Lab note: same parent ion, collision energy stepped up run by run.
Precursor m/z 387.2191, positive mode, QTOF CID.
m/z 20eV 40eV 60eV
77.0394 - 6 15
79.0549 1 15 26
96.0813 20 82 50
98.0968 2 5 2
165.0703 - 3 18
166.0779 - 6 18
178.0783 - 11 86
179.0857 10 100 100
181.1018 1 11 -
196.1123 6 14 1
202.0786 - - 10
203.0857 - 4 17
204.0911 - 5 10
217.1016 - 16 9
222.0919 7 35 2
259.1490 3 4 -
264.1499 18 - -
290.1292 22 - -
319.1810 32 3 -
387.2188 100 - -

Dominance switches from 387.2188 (C24H27N4O+) to 179.0857 (C14H11+) across the collision energy range.
So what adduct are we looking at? [M+H]+. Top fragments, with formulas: 319.1810 C21H23N2O+; 290.1292 C18H16N3O+; 264.1499 C17H18N3+; 222.0919 C15H12NO+; 196.1123 C14H14N+; 181.1018 C14H13+; 179.0857 C14H11+; 178.0783 C14H10+. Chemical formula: C24H26N4O. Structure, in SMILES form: O=C(NCc1ccccc1-c1ccc(Cn2ccnc2)cc1)NC12CCCC1C2.
